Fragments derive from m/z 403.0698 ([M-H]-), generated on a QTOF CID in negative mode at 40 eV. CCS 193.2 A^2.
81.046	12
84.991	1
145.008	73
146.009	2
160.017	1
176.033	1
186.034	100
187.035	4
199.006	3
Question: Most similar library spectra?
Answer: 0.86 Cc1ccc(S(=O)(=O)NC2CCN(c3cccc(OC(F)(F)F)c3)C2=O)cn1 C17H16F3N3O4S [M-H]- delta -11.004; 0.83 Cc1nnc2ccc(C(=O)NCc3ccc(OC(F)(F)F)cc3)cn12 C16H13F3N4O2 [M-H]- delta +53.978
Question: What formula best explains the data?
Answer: C15H15F3N4O4S
Question: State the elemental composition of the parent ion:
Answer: C15H14F3N4O4S-
Question: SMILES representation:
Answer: O=C1C(NS(=O)(=O)c2cn(C)cn2)CCN1c1cccc(OC(F)(F)F)c1
